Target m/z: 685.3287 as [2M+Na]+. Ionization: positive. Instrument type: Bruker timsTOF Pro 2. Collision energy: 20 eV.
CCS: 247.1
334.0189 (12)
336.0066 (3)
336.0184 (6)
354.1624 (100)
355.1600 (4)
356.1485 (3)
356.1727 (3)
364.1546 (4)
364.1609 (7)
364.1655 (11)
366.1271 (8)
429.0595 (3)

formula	C18H22FN3O2
rdbe	9
